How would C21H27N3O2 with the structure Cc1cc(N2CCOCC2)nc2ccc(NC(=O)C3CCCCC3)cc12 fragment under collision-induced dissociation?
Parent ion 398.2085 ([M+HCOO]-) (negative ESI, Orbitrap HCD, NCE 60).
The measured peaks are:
++ (5-30%): 242.1291 [C14H16N3O-],294.1593,306.1601 [C19H20N3O-],199.0511. +++ (30-100%): 44.9978,352.2011.
